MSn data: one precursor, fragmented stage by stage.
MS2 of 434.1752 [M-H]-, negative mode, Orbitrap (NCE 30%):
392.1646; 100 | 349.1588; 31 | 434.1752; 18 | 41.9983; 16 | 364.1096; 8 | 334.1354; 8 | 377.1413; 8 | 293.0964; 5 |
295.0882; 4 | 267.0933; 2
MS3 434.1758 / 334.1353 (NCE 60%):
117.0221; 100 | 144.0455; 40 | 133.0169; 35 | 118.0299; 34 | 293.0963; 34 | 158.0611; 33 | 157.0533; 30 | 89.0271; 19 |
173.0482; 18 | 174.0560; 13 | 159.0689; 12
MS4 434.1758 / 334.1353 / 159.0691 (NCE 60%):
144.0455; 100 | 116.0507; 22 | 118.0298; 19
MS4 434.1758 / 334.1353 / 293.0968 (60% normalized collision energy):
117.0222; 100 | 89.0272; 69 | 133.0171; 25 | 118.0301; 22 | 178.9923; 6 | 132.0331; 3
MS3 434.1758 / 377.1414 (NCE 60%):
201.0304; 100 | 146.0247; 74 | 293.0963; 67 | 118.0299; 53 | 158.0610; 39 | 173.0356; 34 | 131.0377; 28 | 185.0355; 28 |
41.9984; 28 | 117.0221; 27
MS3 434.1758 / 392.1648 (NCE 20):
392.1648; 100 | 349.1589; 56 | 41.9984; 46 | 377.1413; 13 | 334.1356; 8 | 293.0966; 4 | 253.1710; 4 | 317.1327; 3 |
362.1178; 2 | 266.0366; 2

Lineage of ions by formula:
C21H28N3O5S-, minus C4H6NO2 gives C17H22N2O3S-, minus C3H5 gives C14H17N2O3S-
C21H28N3O5S-, minus C2H2O gives C19H26N3O4S-
formula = C21H29N3O5S
name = N-{4-[3-(CYCLOHEPTYLSULFAMOYL)-4-METHOXYPHENYL]-3-ETHYL-1,2-OXAZOL-5-YL}ACETAMIDE
smiles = CCc1noc(NC(C)=O)c1-c1ccc(OC)c(S(=O)(=O)NC2CCCCCC2)c1
